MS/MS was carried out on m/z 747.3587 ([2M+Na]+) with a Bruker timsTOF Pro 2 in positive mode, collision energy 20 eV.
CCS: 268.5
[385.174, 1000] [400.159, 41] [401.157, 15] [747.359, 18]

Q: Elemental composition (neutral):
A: C19H26N2O5
Q: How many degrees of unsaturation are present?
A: 8
